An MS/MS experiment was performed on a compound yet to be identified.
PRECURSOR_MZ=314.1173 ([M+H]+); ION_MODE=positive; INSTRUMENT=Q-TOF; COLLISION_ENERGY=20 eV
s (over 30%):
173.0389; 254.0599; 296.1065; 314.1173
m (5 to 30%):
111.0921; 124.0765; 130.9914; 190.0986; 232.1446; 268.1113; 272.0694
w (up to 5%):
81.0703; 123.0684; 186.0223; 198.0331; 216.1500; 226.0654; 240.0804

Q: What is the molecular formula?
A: C13H19N3O4S
Q: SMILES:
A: CC(C)n1cc(S(=O)(=O)N2C3CCC2C(C(=O)O)C3)cn1
